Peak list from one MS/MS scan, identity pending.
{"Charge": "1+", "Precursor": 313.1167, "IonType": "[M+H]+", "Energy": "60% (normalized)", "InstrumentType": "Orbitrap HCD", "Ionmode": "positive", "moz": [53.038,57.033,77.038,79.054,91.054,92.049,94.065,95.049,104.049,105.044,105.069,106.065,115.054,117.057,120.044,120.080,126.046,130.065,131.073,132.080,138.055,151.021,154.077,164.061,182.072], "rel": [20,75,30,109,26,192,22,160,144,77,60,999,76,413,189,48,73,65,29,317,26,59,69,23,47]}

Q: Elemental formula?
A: C17H16N2O4
Q: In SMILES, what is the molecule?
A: O=C(Nc1ccccc1)OCC1CN(c2ccccc2)C(=O)O1
Q: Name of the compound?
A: (2-oxo-3-phenyl-1,3-oxazolidin-5-yl)methyl phenylcarbamate
